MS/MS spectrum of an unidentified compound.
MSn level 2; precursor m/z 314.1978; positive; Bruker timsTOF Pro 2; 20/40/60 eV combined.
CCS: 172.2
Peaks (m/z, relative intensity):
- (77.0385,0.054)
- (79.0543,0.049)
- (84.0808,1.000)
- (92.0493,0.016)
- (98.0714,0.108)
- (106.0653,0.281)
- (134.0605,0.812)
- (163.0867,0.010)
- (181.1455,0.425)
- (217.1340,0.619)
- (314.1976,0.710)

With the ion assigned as [M+H]+, the free molecule has mass 314.1978 - 1.0073 = 313.1905.
Candidates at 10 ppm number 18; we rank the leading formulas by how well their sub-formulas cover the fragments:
C17H23N5O +0.8 ppm, 100%
C14H24FN5O2 -2.8 ppm, 82%
C15H28N3O2P -4.4 ppm, 82%
C14H27N5OS -9.9 ppm, 82%
C17H28FNOS +9.5 ppm, 81%
Scoring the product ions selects C17H23N5O (mass error +0.8 ppm, RDBE 9).
Diagnostic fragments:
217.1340 C13H17N2O+, loss of C4H7N3
181.1455 C9H17N4+, loss of C8H7NO
134.0605 C8H8NO+, loss of C9H16N4
106.0653 C7H8N+, loss of C10H16N4O
98.0714 C4H8N3+, loss of C13H16N2O
84.0808 C5H10N+, loss of C12H14N4O; tetrahydropyridinium (piperidine type)
77.0385 C6H5+, loss of C11H19N5O
Suggested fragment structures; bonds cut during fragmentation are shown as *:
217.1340 *C1CCCN(C(=O)Cc2ccc(C)nc2)C1
181.1455 *N1CCCC(n2nc(C)nc2C)C1
134.0605 *C(=O)Cc1ccc(C)nc1
106.0653 *Cc1ccc(C)nc1
This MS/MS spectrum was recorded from Cc1ccc(CC(=O)N2CCCC(n3nc(C)nc3C)C2)cn1, which has the formula C17H23N5O.
